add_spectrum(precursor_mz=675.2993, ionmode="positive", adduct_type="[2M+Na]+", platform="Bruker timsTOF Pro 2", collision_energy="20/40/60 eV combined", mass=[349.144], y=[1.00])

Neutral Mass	326.1543
Formula	C18H19FN4O
Fragments	349.144 C18H19FN4NaO+
